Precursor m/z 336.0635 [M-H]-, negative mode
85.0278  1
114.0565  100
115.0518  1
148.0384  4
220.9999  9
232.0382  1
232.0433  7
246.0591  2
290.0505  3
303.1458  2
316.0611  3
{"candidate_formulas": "C12H14F3N3O3S (-0.1 ppm), C17H11N3O5 (+2.7 ppm), C20H13F2NS (-8.6 ppm); 94 CHNOPSFCl formulas within 10 ppm", "formula": "C12H14F3N3O3S", "precursor_ion": "C12H13F3N3O3S-", "fragments": "220.9999 C7H4F3N2OS-, 114.0565 C5H8NO2-", "groups": "carboxylic acid; urea; pyrrolidine; thiazole; trifluoromethyl", "smiles": "Cc1csc(C(NC(=O)N2CCC(C(=O)O)C2)C(F)(F)F)n1", "instrument": "Bruker timsTOF Pro 2", "collision_energy": "20/40/60 eV combined", "ccs": "180.8"}
